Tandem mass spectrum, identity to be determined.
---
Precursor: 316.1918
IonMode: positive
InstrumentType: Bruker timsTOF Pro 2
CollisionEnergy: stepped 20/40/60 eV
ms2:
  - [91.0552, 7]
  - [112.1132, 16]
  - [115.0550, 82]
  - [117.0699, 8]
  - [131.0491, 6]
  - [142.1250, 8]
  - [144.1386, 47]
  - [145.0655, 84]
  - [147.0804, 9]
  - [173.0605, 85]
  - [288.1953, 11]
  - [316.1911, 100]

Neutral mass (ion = [M+H-NH3]+): 316.1918 + 16.0193 = 332.2111 Da.
19 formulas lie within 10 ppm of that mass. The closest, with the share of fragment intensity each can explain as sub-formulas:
C12H28N8OS +1.2 ppm, 50%
C19H28N2O3 +3.3 ppm, 98%
C17H25FN6 -4.2 ppm, 72%
C9H26F2N8O3 +4.5 ppm, 46%
Flag: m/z 173.0605 has no C17H25FN6-derived formula; C19H28N2O3 gives C11H9O2+.
Best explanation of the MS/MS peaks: C19H28N2O3 (+3.3 ppm, RDBE 7).
Peak-by-peak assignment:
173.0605 C11H9O2+, loss of C8H17NO
145.0655 C10H9O+, loss of C9H17NO2
144.1386 C8H18NO+, loss of C11H8O2
115.0550 C9H7+, loss of C10H19NO3
112.1132 C7H14N+, loss of C12H12O3
Bond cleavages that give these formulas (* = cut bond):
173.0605 *C(=O)C1(*)CCc2c(OC)cccc21
145.0655 *C1(*)CCc2c(OC)cccc21
144.1386 *N1CCC(CCOC)CC1
112.1132 *CCC1CCN(*)CC1
All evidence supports C19H28N2O3 with the connectivity COCCC1CCN(C(=O)C2(N)CCc3c(OC)cccc32)CC1.
